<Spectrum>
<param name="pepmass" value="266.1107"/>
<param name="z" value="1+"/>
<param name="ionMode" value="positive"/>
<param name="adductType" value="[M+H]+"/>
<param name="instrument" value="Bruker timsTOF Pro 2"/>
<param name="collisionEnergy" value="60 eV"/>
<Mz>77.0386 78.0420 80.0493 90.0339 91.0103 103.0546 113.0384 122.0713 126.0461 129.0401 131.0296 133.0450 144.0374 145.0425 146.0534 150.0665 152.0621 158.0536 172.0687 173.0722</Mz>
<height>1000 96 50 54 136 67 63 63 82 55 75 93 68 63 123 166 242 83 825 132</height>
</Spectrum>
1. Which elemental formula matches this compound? C13H13F2N3O
2. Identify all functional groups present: benzene ring
3. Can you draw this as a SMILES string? FC(F)(Oc1ccccc1)c1nnc2n1CCCC2
